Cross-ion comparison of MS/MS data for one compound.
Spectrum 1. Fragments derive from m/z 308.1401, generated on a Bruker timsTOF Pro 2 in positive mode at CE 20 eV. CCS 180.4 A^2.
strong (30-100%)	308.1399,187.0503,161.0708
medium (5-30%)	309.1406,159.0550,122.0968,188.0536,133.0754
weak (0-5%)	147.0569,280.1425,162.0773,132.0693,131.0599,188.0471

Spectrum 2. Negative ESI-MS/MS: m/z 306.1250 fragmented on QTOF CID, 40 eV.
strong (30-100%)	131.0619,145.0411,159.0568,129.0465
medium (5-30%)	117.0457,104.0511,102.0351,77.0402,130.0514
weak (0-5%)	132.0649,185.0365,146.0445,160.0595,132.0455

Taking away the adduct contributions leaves 307.1328 from 308.1401 as [M+H]+, 307.1323 from 306.1250 as [M-H]-.
1. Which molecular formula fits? C18H17N3O2
2. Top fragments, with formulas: from the [M-H]- precursor, 159.0568 C9H7N2O-; 145.0411 C8H5N2O-; 131.0619 C8H7N2-; 129.0465 C8H5N2-; 117.0457 C7H5N2-
3. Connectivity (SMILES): Cc1cc(C)cc(NC(=O)Cn2c(=O)cnc3ccccc32)c1
